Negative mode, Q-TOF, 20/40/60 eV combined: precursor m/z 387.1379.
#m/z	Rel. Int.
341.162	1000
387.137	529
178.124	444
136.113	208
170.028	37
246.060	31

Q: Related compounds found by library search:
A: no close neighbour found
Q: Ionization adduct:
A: [M-H]-
Q: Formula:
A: C20H24N2O4S
Q: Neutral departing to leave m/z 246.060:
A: C7H11NO2
Q: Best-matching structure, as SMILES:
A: CC1CN(C(=O)c2cccc(S(=O)(=O)NCc3ccccc3)c2)CC(C)O1
